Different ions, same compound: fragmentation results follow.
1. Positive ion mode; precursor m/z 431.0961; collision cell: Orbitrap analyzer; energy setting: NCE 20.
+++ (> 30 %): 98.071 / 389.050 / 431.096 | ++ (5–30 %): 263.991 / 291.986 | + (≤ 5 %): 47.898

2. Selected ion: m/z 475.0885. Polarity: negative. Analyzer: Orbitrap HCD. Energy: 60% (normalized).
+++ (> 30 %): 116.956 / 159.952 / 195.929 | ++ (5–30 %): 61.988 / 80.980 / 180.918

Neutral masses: 430.0888 from 431.0961 as [M+H]+, 430.0903 from 475.0885 as [M+HCOO]-.
formula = C17H23ClN4O3S2
fragments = from the [M+HCOO]- precursor, 80.980 C4HS-
smiles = Cc1cc(NC(=O)C2CCN(S(=O)(=O)c3ccc(Cl)s3)CC2)n(C(C)C)n1
